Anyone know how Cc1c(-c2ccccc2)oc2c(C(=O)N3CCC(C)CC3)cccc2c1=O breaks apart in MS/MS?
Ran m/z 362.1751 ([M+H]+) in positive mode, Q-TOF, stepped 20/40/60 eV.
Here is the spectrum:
147.009; 100
362.176; 78
119.014; 12
263.071; 11
246.113; 10
91.019; 7
265.086; 5
CCS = 186.3
